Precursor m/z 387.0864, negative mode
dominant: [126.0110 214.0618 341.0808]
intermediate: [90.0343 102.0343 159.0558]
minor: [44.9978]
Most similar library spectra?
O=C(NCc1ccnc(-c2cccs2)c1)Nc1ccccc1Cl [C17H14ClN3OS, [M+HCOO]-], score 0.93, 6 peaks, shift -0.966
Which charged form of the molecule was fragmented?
[M+HCOO]-
neutral_monoisotopic_mass:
342.0884
Formulas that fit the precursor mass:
C17H15ClN4O2 (-0.5 ppm), C8H17ClFN8O2P (-0.8 ppm), C11H16F2N2O8 (+2.1 ppm), C9H18F4N2O5S (+2.8 ppm), C7H15F5N6O2S (-4.5 ppm); 49 CHNOPSFCl formulas within 5 ppm
What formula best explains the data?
C17H15ClN4O2
Functional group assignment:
urea, benzene ring, aryl chloride
Candidate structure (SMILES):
Cn1nc(CNC(=O)Nc2ccccc2Cl)c2ccccc2c1=O
Instrument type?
Orbitrap ID-X
Which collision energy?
NCE 15/20/60 merged
